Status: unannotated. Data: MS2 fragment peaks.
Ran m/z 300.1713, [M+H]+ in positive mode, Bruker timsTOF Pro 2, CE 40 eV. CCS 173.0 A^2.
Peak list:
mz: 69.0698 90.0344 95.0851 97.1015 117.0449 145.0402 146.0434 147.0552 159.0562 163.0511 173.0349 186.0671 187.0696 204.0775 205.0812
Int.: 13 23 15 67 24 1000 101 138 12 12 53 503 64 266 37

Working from [M+H]+: M = 300.1713 - 1.0073 = 299.1640 Da.
Of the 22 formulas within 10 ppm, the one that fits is C17H21N3O2 (+2.2 ppm, RDBE 9).
Observed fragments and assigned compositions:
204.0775 C10H10N3O2+, loss of C7H12
186.0671 C10H8N3O+, loss of C7H14O
147.0552 C8H7N2O+, loss of C9H15NO
145.0402 C8H5N2O+, loss of C9H17NO
97.1015 C7H13+, loss of C10H9N3O2
Proposed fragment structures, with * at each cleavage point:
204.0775 *N(C)C(=O)c1nc2ccccc2c(=O)[nH]1
147.0552 *c1nc2ccccc2c(=O)[nH]1
145.0402 *c1nc2ccccc2c(=O)[nH]1
97.1015 *CC1CCCCC1
Answer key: N-(cyclohexylmethyl)-N-methyl-4-oxo-3,4-dihydroquinazoline-2-carboxamide (C17H21N3O2); SMILES C1CCC(CN(C)C(=O)c2nc3ccccc3c(=O)[nH]2)CC1
